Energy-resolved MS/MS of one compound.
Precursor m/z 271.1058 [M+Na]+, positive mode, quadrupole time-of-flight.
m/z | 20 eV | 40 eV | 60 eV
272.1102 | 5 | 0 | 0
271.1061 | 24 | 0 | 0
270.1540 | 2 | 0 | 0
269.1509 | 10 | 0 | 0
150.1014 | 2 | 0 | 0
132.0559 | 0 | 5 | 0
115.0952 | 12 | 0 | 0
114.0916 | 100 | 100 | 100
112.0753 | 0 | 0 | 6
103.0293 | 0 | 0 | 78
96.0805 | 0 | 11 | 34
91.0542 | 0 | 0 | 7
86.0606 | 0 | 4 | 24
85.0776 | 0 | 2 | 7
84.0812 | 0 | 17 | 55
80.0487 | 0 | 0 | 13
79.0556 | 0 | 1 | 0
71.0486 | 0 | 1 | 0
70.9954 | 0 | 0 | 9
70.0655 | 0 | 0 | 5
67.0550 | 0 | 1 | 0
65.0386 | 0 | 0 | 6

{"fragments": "114.0916 C6H12NO+; 103.0293 C6H3N2+; 96.0805 C6H10N+; 86.0606 C4H8NO+; 84.0812 C5H10N+; 80.0487 C5H6N+", "formula": "C13H16N2O3", "smiles": "OC1CCCN(Cc2cc(-c3ccco3)on2)C1", "name": "1-{[5-(furan-2-yl)-1,2-oxazol-3-yl]methyl}piperidin-3-ol"}
